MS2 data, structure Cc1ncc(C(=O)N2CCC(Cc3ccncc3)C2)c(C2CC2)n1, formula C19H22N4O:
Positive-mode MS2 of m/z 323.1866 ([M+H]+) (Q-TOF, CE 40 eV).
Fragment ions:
92.0501 17
94.0655 15
106.0658 5
118.0653 4
120.0450 9
122.0606 26
132.0807 4
133.0765 29
134.0970 4
144.0813 5
145.0768 15
146.0968 9
161.0717 100
161.1077 9
163.0872 34
163.1238 12
CCS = 179.4
